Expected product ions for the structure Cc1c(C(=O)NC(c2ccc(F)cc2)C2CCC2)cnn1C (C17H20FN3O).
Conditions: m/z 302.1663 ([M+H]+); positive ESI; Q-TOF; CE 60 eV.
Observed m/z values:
109.0451 100%, 83.0294 13%, 123.0563 7%, 82.0289 4%, 97.0765 4%, 133.0457 2%, 115.0542 2%
